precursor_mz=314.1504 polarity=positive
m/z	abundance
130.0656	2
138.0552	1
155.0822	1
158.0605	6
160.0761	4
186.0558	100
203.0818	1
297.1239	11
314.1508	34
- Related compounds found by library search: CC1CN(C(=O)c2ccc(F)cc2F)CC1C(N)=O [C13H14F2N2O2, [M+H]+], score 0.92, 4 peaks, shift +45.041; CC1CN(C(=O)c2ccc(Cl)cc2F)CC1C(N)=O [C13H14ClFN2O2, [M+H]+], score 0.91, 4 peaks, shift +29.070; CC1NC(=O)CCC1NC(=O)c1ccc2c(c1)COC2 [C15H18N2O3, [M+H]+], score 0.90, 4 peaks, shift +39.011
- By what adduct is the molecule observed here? [M+H]+
- Neutral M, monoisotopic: 313.1426
- Suggest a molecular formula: C17H19N3O3
- Which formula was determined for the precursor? C17H20N3O3+
- Unsaturation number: 10
- What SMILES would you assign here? Cc1nc(-c2ccccc2)oc1C(=O)NC1CCC(C(N)=O)C1
- Instrument: Bruker timsTOF Pro 2
- Collision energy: 20 eV
- CCS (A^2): 174.9
